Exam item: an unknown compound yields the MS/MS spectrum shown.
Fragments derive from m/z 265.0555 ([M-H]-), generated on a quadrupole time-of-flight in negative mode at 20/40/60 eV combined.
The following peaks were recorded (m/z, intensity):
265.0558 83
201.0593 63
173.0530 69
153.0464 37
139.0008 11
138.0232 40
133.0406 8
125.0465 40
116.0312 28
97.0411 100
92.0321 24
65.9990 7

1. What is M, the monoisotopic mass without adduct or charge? 266.0627
2. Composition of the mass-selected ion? C8H8F3N4O3-
3. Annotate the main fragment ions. 201.0593 C7H7F2N4O-; 139.0008 C4H2F3O2-; 125.0465 C4H5N4O-; 92.0321 C3H4F2N-; 65.9990 C3NO-
4. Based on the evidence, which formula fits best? C8H9F3N4O3
5. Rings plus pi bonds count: 5
6. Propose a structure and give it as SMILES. Cn1cc(C(=O)NC(CC(=O)O)C(F)(F)F)nn1
7. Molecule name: 4,4,4-trifluoro-3-[(1-methyl-1H-1,2,3-triazol-4-yl)formamido]butanoic acid
